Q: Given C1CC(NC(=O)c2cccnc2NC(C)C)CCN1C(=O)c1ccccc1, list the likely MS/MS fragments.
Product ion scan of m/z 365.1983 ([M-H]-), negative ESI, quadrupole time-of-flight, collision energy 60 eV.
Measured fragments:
92.050 36
93.046 999
119.061 154
120.045 26
160.086 53
Collision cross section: 198.2
